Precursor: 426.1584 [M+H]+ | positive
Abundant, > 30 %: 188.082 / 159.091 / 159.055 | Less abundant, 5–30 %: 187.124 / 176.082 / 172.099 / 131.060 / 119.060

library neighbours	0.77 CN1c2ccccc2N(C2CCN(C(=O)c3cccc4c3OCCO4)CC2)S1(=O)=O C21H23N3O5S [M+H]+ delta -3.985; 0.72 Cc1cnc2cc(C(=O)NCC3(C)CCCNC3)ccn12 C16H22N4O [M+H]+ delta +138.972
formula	C21H23N5O3S
fragments	188.082 C10H10N3O+; 176.082 C9H10N3O+; 159.091 C10H11N2+; 131.060 C8H7N2+; 119.060 C7H7N2+
groups	amide; aniline nitrogen; sulfonamide; benzene ring; pyridine; piperidine; imidazole
smiles	Cc1nc2ccccn2c1C(=O)N1CCC(N2c3ccccc3N(C)S2(=O)=O)CC1
instrument	Orbitrap ID-X
collision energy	60% (normalized)
